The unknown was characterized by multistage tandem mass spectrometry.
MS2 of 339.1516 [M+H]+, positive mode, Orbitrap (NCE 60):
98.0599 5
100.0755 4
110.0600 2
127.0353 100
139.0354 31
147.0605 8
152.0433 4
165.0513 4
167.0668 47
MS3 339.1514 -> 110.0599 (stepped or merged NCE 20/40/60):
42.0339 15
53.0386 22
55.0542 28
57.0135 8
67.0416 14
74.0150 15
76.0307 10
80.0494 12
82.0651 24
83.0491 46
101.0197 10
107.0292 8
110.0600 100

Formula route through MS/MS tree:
C17H21F2N2O3+ -(C11H13F2NO2)-> C6H8NO+
formula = C17H20F2N2O3
smiles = NC(=O)C1(O)CCN(C(=O)C2(c3ccc(F)cc3F)CCC2)CC1
